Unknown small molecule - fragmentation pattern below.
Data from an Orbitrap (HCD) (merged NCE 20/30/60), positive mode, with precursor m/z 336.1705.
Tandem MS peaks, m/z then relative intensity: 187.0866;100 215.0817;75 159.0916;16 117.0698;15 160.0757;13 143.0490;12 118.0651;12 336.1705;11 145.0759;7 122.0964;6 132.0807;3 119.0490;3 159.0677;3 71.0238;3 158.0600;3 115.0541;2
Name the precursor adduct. [M+H]+
Determine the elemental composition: C20H21N3O2
What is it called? N-(3,4-DIMETHYLPHENYL)-2-[3-(4-METHYLPHENYL)-5-OXO-2,5-DIHYDRO-1H-PYRAZOL-1-YL]ACETAMIDE
Identify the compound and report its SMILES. Cc1ccc(-c2cc(=O)n(CC(=O)Nc3ccc(C)c(C)c3)[nH]2)cc1
